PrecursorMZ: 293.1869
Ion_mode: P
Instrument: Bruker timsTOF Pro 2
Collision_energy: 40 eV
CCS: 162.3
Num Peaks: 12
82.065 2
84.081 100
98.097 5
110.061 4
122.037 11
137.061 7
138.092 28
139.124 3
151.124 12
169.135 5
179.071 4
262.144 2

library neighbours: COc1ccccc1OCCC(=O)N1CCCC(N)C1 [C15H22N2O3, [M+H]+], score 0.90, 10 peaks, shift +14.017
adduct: [M+H]+
formula: C16H24N2O3
smiles: CNC1CCCN(C(=O)CCOc2ccccc2OC)C1
